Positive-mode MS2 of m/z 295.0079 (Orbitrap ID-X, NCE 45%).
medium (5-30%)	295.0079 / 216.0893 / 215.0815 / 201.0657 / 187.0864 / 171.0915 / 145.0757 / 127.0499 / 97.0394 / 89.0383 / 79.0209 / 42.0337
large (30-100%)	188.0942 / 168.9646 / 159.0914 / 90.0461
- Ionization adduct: [M+H]+
- What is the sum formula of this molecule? C12H11BrN2O2
- Which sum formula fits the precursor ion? C12H12BrN2O2+
- For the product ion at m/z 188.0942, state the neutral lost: CBrO
- Which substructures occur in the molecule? benzene ring, aryl bromide
- Structural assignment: c1(=O)c(Oc2ccc(Br)c(C)c2)nccn1C
